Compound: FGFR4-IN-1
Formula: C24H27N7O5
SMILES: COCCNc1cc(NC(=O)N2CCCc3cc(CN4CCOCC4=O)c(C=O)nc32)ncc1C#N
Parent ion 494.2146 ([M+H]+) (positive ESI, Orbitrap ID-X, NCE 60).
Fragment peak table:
59.0491 3 C3H7O+
86.0600 4 C4H8NO+
95.0127 8 C5H3O2+
130.0651 3 C9H8N+
132.0682 2 C8H8N2+
138.0550 8
147.0917 29 C9H11N2+
159.0428 3 C8H5N3O+
161.0459 7 C7H5N4O+
162.0664 3 C8H8N3O+
164.0706 4
165.1023 42 C9H13N2O+
175.0867 100 C10H11N2O+
187.0616 17 C9H7N4O+
193.0973 4 C10H13N2O2+
219.0879 35 C10H11N4O2+
